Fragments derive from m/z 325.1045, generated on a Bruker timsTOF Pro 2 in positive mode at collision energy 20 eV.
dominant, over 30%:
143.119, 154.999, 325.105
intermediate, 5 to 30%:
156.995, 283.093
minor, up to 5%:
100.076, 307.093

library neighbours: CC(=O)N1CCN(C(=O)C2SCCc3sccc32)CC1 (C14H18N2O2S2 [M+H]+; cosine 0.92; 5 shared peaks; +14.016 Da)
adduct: [M+H]+
formula: C15H20N2O2S2
fragments: 283.093 C13H19N2OS2+, 154.999 C7H7S2+, 143.119 C7H15N2O+
neutral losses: C2H2O (ketene) to 283.093
smiles: CC(=O)N1CCCN(C(=O)C2SCCc3sccc32)CC1
name: 1-(4-{4H,6H,7H-thieno[3,2-c]thiopyran-4-carbonyl}-1,4-diazepan-1-yl)ethan-1-one
